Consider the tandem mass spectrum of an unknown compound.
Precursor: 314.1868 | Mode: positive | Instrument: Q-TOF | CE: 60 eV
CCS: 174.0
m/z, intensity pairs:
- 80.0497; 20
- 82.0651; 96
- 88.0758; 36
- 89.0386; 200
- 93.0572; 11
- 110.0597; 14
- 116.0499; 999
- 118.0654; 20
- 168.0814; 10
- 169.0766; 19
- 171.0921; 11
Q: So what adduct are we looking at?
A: [M+H]+
Q: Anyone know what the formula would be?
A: C18H23N3O2
Q: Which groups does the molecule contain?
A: amide; tertiary amine; nitrile; benzene ring; piperidine; morpholine
Q: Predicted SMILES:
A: N#Cc1ccccc1CN1CCC(C(=O)N2CCOCC2)CC1
Q: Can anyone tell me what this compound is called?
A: 2-{[4-(morpholine-4-carbonyl)piperidin-1-yl]methyl}benzonitrile
